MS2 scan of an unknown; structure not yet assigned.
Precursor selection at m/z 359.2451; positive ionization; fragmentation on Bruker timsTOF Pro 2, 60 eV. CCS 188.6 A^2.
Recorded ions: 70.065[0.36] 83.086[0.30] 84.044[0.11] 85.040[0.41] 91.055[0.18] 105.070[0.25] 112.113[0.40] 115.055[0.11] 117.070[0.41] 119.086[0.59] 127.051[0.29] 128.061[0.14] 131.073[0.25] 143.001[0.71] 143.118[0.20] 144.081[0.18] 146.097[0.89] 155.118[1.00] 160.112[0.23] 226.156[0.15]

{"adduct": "[M+H]+", "fragments": "155.118 C8H15N2O+; 146.097 C10H12N+; 119.086 C9H11+", "formula": "C20H30N4O2", "groups": "amide, tertiary amine, urea, benzene ring", "smiles": "CC(C)(C)C(CN1CCc2ccccc2C1)NC(=O)N1CC(C(N)=O)C1", "name": "N1-[3,3-dimethyl-1-(1,2,3,4-tetrahydroisoquinolin-2-yl)butan-2-yl]azetidine-1,3-dicarboxamide"}
